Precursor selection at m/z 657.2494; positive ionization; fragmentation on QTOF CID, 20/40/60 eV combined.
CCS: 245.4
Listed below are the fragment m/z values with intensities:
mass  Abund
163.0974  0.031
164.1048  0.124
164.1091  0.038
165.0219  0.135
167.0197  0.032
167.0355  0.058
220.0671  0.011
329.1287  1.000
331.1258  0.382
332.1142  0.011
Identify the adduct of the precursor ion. [2M+H]+. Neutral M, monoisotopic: 328.1203. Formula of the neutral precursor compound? C16H17ClN6. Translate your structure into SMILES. Clc1ccc2nc(CN3CCn4c(nnc4C4CC4)C3)cn2c1.
